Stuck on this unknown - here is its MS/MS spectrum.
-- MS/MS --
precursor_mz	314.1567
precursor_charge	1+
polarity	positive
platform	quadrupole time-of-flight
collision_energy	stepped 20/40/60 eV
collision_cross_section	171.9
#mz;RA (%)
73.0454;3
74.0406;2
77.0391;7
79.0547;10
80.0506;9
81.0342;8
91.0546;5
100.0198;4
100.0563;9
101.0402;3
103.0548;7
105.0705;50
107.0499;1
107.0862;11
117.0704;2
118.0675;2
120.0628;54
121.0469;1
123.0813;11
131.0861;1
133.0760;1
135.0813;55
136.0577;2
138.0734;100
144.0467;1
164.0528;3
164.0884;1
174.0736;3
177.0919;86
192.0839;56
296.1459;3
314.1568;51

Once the [M+H]+ adduct is accounted for, M = 314.1567 - 1.0073 = 313.1494 Da.
Note: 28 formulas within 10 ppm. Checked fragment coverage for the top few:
C11H19N7O4 -1.4 ppm, 96%
C16H21F2NO3 +1.5 ppm, 100%
C12H20FN7S +3.0 ppm, 89%
m/z 100.0563 -> C5H7FN+ (from C16H21F2NO3); no match within C11H19N7O4.
The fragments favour C16H21F2NO3 (+1.5 ppm; RDBE 6).
Fragment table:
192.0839 C8H12F2NO2+, loss of C8H10O
138.0734 C5H10F2NO+, loss of C11H12O2
120.0628 C5H8F2N+, loss of C11H14O3
105.0705 C5H10FO+, loss of C11H12FNO2
103.0548 C8H7+, loss of C8H15F2NO3
100.0563 C5H7FN+, loss of C11H15FO3
79.0547 C6H7+, loss of C10H15F2NO3
Record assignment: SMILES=Cc1ccc(OCCC(=O)N2CC(F)(F)CC2CO)cc1C; formula=C16H21F2NO3
